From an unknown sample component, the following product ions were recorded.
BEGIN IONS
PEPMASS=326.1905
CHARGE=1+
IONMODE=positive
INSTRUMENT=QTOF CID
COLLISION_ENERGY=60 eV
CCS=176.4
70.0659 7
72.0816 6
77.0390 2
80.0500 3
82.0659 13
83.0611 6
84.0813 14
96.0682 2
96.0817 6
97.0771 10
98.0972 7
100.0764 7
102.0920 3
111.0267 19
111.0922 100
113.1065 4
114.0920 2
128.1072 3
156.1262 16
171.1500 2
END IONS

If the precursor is [M+H]+, then M = 326.1905 - 1.0073 = 325.1832 Da.
We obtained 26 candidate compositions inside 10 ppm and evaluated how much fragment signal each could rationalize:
C16H27N3O2S +2.5 ppm, 98%
C9H24FN9OS +7.3 ppm, 97%
C11H25F2N7S -8.6 ppm, 92%
Candidate C16H27N3O2S preferred (+2.5 ppm, RDBE 5); candidates such as C9H24FN9OS achieve the same coverage only with more heteroatom kinds.
Explained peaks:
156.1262 C8H16N2O+, loss of C8H12NOS
111.0922 C6H11N2+, loss of C10H17NO2S
111.0267 C6H7S+, loss of C10H21N3O2
100.0764 C5H10NO+, loss of C11H18N2OS
98.0972 C6H12N+, loss of C10H16N2O2S
97.0771 C5H9N2+, loss of C11H19NO2S
84.0813 C5H10N+, loss of C11H18N2O2S
82.0659 C5H8N+, loss of C11H20N2O2S
70.0659 C4H8N+, loss of C12H20N2O2S
Suggested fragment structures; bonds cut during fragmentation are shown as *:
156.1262 *N1CCN(CC(C)O)C(C)C1
111.0267 *CCc1ccsc1
97.0771 *N1CCN(*)C(C)C1
Hence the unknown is CC(O)CN1CCN(CC(=O)NCCc2ccsc2)CC1C, corresponding to C16H27N3O2S.
